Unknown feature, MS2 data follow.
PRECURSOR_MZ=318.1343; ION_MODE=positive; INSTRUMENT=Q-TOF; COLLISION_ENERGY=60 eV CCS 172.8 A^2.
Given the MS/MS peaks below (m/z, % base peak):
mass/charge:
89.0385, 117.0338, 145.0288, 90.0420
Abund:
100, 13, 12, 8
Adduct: [M+H]+
Formula: C17H19NO5
Smiles: COCC1CC(OC)CN1C(=O)c1cc2ccccc2c(=O)o1
